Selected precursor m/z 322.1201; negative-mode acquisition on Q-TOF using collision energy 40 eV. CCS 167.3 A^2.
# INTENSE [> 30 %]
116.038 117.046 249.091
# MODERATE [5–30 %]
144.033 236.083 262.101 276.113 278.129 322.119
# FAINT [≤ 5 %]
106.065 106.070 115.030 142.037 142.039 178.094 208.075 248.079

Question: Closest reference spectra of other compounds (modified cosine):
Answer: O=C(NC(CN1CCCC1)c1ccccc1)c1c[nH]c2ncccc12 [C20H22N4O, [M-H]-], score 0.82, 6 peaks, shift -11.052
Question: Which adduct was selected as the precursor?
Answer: [M-H]-
Question: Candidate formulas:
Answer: C18H17N3O3 (+1.2 ppm), C15H21ClF3NO (+3.1 ppm), C11H14FN9O2 (+6.0 ppm), C9H22N7O2PS (-6.0 ppm); 42 CHNOPSFCl formulas within 10 ppm
Question: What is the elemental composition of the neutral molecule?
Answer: C18H17N3O3
Question: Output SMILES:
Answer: CC(Cc1ccc(NC(=O)c2ccc3[nH]ncc3c2)cc1)C(=O)O
